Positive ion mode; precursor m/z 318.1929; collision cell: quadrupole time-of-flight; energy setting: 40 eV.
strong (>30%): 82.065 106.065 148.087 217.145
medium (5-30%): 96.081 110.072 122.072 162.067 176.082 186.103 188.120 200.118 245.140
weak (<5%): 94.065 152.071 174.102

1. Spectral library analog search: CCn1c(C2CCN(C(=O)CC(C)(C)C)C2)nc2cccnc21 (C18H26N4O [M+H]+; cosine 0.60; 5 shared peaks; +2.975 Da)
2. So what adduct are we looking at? [M+H]+
3. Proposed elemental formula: C16H23N5O2
4. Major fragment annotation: 217.145 C12H17N4+, 148.087 C8H10N3+, 106.065 C7H8N+
5. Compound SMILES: Cc1c(-c2cc(CN3CCCC3C(=O)N(C)C)on2)cnn1C
